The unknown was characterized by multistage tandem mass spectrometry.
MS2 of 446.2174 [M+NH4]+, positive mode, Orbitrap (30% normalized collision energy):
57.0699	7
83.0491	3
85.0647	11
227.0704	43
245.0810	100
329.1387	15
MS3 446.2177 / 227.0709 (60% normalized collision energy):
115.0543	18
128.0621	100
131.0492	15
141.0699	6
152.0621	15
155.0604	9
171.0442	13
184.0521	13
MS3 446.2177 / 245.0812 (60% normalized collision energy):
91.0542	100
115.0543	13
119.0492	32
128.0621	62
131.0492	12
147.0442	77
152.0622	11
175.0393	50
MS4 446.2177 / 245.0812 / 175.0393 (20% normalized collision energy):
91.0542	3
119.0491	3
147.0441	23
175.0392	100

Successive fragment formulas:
C24H32NO7+, minus C10H21NO4 gives C14H11O3+
C24H32NO7+, minus C10H19NO3 gives C14H13O4+, minus C4H6O gives C10H7O3+
formula	C24H28O7
smiles	CC(C)=CC(=O)OC1c2c(ccc3ccc(=O)oc23)OC(C)(C)C1OC(=O)CC(C)C
name	[8,8-dimethyl-10-(3-methylbut-2-enoyloxy)-2-oxo-9,10-dihydropyrano[2,3-f]chromen-9-yl] 3-methylbutanoate
reported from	Glehnia littoralis
